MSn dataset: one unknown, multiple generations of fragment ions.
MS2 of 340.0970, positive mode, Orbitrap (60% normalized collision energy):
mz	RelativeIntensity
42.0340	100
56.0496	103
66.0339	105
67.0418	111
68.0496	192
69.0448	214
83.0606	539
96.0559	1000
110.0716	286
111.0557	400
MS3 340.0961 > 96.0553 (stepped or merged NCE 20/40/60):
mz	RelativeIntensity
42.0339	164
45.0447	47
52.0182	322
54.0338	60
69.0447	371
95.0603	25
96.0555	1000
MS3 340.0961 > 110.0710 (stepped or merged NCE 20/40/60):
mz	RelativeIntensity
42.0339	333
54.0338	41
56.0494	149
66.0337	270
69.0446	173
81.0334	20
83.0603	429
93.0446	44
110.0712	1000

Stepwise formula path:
C14H18N3O5S+ -(C10H12O5S)-> C4H6N3+
C14H18N3O5S+ -(C9H10O5S)-> C5H8N3+
Ionization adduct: [M+H]+. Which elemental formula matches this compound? C14H17N3O5S. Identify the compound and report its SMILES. CCOc1ccc(S(=O)(=O)NC(C(=O)O)c2cnn(C)c2)cc1.
